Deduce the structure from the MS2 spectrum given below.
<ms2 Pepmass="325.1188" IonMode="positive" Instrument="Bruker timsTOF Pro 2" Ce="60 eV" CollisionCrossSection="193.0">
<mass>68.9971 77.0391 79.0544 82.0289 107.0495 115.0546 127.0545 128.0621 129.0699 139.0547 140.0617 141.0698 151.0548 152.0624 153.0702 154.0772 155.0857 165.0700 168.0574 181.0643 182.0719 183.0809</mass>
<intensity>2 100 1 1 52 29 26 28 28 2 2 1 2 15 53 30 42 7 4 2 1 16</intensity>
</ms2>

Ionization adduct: [M+H]+. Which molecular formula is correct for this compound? C18H16N2O4. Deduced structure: Cn1oc(C(=O)NCc2ccc(Oc3ccccc3)cc2)cc1=O.
